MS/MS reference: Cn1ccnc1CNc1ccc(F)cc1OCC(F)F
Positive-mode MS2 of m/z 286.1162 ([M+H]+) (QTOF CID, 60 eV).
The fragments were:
strong (>30%): 95.061
medium (5-30%): 138.035
weak (<5%): 83.061
Collision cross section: 156.3
